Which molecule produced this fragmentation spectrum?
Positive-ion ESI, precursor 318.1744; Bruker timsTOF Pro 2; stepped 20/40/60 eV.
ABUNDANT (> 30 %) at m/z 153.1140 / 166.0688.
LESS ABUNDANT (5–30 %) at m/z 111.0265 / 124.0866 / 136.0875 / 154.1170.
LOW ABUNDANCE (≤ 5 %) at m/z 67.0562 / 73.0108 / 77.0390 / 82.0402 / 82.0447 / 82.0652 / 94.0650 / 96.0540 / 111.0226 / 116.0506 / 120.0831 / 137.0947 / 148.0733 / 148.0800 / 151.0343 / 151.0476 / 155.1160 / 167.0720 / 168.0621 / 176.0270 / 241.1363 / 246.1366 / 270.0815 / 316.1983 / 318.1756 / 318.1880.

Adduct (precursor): [M+H]+. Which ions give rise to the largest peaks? 166.0688 C9H12NS+; 153.1140 C7H13N4+; 151.0343 C7H7N2S+; 148.0733 C7H8N4+; 136.0875 C7H10N3+; 124.0866 C6H10N3+; 111.0265 C6H7S+. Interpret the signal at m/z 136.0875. C7H10N3+. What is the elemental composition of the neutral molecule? C16H23N5S. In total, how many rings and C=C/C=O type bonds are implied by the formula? 8. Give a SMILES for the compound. CCc1nc2c(s1)C(NCc1nnc3n1CCCC3)CCC2.
